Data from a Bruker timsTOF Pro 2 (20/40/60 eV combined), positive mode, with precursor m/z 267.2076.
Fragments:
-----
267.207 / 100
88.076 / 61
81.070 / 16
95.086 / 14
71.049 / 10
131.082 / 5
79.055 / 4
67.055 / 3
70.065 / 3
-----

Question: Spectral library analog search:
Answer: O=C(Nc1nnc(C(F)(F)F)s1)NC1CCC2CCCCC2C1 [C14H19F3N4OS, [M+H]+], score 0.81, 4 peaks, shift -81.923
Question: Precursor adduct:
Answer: [M+H]+
Question: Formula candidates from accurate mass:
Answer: C12H27FN2O3 (-0.9 ppm), C15H26N2O2 (+3.4 ppm), C10H27ClN6 (+6.6 ppm); 5 CHNOPSFCl formulas within 10 ppm
Question: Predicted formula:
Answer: C15H26N2O2
Question: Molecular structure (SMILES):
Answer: O=C(NC1CCOC1)NC1CCC2CCCCC2C1
Question: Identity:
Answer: 1-(decahydronaphthalen-2-yl)-3-(oxolan-3-yl)urea
